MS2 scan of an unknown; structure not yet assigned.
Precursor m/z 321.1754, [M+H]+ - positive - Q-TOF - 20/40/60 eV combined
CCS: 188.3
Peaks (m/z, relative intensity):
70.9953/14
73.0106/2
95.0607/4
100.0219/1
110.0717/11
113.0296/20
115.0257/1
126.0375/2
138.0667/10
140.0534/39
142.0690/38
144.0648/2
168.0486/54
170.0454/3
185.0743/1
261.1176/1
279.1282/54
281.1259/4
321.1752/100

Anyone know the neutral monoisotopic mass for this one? 320.1671. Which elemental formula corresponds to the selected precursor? C16H25N4OS+. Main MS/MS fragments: 279.1282 C13H19N4OS+, 168.0486 C8H10NOS+, 140.0534 C7H10NS+. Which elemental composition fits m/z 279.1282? C13H19N4OS+. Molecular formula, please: C16H24N4OS. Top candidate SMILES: CCCc1nc(C)c(C(=O)Nc2c(C)nn(C(C)C)c2C)s1.
